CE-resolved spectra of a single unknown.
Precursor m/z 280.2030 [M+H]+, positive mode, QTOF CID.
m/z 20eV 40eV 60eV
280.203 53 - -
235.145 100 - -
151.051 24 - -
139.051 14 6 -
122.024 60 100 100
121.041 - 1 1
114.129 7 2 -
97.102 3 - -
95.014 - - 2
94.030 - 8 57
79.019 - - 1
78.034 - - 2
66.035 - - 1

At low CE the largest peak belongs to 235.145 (C13H19N2O2+); by high CE, 122.024 (C6H4NO2+) is largest.
1. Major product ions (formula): 235.145 C13H19N2O2+; 151.051 C7H7N2O2+; 139.051 C6H7N2O2+; 122.024 C6H4NO2+; 94.030 C5H4NO+
2. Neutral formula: C15H25N3O2
3. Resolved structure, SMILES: CCC(CC)C(CNC(=O)c1ccc(O)nc1)N(C)C
